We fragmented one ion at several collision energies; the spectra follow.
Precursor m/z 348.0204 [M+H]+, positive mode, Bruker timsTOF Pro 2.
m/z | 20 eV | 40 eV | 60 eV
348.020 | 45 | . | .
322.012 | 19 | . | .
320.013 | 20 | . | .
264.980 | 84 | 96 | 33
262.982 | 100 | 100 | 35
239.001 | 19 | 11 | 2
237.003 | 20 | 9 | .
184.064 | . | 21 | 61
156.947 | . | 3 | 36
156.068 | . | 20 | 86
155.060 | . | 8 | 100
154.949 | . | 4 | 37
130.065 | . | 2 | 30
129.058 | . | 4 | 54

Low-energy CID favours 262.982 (C11H8BrN2O+), whereas high-energy CID favours 155.060 (C10H7N2+).
1. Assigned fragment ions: 262.982 C11H8BrN2O+; 237.003 C10H10BrN2+; 156.068 C10H8N2+; 155.060 C10H7N2+; 154.949 C6H4Br+
2. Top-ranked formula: C12H10BrN7O
3. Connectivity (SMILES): Cc1c(C(=O)Nc2nnn[nH]2)cnn1-c1cccc(Br)c1
